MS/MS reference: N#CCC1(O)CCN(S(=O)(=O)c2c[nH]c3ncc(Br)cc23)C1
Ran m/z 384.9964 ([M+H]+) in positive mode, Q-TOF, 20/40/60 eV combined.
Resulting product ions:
109.0763/31.7 "C6H9N2+"
118.0530/28.0 "C7H6N2+"
194.9554/26.1 "C7H4BrN2+"
195.9630/63.2 "C7H5BrN2+"
210.9503/83.6
212.9657/42.4
258.9177/61.0 "C7H4BrN2O2S+"
384.9962/100.0 "C13H14BrN4O3S+"
CCS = 175.8
